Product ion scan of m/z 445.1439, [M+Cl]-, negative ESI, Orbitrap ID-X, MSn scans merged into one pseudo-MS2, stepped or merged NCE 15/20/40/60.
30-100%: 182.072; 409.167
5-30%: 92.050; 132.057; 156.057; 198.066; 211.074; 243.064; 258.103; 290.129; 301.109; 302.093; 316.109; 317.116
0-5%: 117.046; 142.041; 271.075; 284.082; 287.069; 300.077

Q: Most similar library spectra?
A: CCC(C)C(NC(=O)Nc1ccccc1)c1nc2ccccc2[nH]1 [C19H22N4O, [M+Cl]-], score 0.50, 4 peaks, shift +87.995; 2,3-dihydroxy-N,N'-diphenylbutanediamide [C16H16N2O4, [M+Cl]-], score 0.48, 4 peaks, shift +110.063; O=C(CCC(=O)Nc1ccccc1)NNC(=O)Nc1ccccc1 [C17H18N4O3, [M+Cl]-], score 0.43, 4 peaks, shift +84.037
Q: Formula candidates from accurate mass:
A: C25H22N4O2 (+0.5 ppm), C18H32Cl2N2O4 (+1.4 ppm), C16H27F5O6 (+4.2 ppm); 68 CHNOPSFCl formulas within 5 ppm
Q: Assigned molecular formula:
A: C25H22N4O2
Q: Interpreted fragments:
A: 409.167 C25H21N4O2-; 302.093 C18H12N3O2-; 301.109 C18H13N4O-; 258.103 C17H12N3-; 182.072 C11H8N3-
Q: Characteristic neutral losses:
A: ClH (hydrogen chloride) to 409.167
Q: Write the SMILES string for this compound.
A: COc1ccccc1C1C(C(=O)Nc2ccccc2)=C(C)Nc2nc3ccccc3n21
Q: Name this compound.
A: 4-(2-methoxyphenyl)-2-methyl-N-phenyl-1,4-dihydropyrimido[1,2-a]benzimidazole-3-carboxamide
